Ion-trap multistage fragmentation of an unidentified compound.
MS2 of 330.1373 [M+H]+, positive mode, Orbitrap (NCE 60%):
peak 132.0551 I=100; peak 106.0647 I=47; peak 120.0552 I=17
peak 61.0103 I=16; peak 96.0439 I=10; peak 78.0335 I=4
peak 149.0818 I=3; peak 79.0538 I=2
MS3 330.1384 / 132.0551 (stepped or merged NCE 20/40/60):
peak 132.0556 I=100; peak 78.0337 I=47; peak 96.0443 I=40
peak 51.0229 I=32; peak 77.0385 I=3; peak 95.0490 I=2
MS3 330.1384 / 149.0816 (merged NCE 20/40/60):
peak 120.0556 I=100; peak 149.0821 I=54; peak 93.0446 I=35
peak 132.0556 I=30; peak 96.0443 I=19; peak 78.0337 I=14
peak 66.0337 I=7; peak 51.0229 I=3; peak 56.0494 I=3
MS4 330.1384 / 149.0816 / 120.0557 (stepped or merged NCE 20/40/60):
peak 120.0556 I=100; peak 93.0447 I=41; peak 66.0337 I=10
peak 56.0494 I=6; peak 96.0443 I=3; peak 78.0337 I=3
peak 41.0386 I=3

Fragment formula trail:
C16H20N5OS+, minus C9H14N2OS gives C7H6N3+
C16H20N5OS+, minus C9H11NOS gives C7H9N4+, minus CH3N gives C6H6N3+
{"formula": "C16H19N5OS", "smiles": "CSCCC(C(=O)NCc1nnc2ccccn12)n1cccc1", "name": "4-(methylsulfanyl)-2-(1H-pyrrol-1-yl)-N-([1,2,4]triazolo[4,3-a]pyridin-3-ylmethyl)butanamide"}
